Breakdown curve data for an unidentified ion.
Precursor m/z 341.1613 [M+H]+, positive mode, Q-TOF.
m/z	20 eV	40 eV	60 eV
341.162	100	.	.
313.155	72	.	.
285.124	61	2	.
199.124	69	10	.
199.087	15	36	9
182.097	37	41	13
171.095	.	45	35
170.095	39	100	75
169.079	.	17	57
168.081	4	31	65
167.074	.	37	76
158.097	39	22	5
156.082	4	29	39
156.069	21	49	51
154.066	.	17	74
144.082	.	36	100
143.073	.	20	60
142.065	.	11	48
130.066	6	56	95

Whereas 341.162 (C18H21N4O3+) is the most intense fragment under gentle conditions, 144.082 (C10H10N+) prevails under harsh ones.
FORMULA	C18H20N4O3
SMILES	O=C(c1cn(C2COCC2O)nn1)N1CC2(CCC2)c2ccccc21
NAME	(3S,4R)-4-[4-({1',2'-dihydrospiro[cyclobutane-1,3'-indol]-1'-yl}carbonyl)-1H-1,2,3-triazol-1-yl]oxolan-3-ol
